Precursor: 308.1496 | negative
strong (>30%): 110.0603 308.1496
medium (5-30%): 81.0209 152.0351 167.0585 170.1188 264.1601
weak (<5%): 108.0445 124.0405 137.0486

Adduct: [M-H]-
Neutral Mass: 309.1576
Formula: C16H23NO5
Fragments: 264.1601 C15H22NO3-; 167.0585 C8H9NO3-; 110.0603 C6H8NO-
Neutral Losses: CO2 (carbon dioxide) to 264.1601
Smiles: Cc1oc(CNC(=O)COC2CCCC(C)C2)cc1C(=O)O
Name: 2-methyl-5-({2-[(3-methylcyclohexyl)oxy]acetamido}methyl)furan-3-carboxylic acid
Instrument: Bruker timsTOF Pro 2
Collision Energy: 20/40/60 eV combined
Ccs: 186.1
